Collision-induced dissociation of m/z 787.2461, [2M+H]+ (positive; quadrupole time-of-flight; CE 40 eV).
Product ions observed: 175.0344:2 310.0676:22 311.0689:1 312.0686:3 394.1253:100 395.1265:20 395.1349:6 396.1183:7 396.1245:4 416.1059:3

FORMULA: C18H23N3O3S2
SMILES: CCCCC(=O)Nc1nc(-c2ccc(S(=O)(=O)N3CCCC3)cc2)cs1
